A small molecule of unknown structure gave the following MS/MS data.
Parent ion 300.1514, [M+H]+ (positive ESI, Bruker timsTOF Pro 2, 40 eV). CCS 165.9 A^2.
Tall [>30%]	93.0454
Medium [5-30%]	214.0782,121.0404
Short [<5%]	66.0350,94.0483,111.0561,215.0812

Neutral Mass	299.1434
Precursor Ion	C17H19FN3O+
Fragments	214.0782 C12H9FN3+; 121.0404 C6H5N2O+
Formula	C17H18FN3O
Rdbe	10
Groups	amide; benzene ring; aryl fluoride
Smiles	Cc1cnc(C(=O)N(c2ccccc2F)C2CCCC2)cn1
Name	N-cyclopentyl-N-(2-fluorophenyl)-5-methylpyrazine-2-carboxamide
